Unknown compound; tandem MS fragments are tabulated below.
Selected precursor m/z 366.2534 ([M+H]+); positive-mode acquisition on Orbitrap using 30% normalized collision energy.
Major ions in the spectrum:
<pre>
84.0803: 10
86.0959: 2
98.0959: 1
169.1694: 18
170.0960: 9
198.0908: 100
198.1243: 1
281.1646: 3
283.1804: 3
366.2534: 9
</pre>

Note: [M+H]+ assumed; M = 366.2534 - 1.0073 = 365.2461 Da.
A 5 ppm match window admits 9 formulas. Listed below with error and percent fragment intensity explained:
C15H35N5O3S +0.2 ppm, 25%
C13H29F2N9O -0.5 ppm, 93%
C23H31N3O -1.6 ppm, 99%
C15H33ClFN7 -2.4 ppm, 93%
C16H28FN9 +2.6 ppm, 27%
Formula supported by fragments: C23H31N3O, -1.6 ppm, RDBE 10.
Explaining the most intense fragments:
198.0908 C13H12NO+, loss of C10H20N2
170.0960 C12H12N+, loss of C11H20N2O
169.1694 C10H21N2+, loss of C13H11NO
84.0803 C5H10N+, loss of C18H22N2O; tetrahydropyridinium (piperidine type)
Structural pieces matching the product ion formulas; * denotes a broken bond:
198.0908 *C(=O)Cc1cccn1-c1ccc(C)cc1
170.0960 *Cc1cccn1-c1ccc(C)cc1
169.1694 *N1CCC(N2CCCCC2)CC1
84.0803 *N1CCCCC1
The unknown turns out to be 1-{[1,4'-BIPIPERIDIN]-1'-YL}-2-[1-(4-METHYLPHENYL)-1H-PYRROL-2-YL]ETHAN-1-ONE; its formula is C23H31N3O and its SMILES is Cc1ccc(-n2cccc2CC(=O)N2CCC(N3CCCCC3)CC2)cc1.
